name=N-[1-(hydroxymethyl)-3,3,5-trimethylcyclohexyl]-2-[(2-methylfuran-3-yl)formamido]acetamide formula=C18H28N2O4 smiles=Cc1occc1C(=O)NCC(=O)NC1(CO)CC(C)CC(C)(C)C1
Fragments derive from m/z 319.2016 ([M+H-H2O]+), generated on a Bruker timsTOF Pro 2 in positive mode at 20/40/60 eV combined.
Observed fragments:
| m/z | rel. int. | ion |
|---|---|---|
| 109.0287 | 100 | C6H5O2+ |
| 319.2021 | 74 | C18H27N2O3+ |
| 165.0664 | 39 | C8H9N2O2+ |
| 95.0856 | 14 | C7H11+ |
| 138.0553 | 8 | C7H8NO2+ |
| 137.1330 | 8 | C10H17+ |
| 81.0698 | 8 | C6H9+ |
| 67.0544 | 2 | C5H7+ |
| 166.0507 | 2 | C8H8NO3+ |
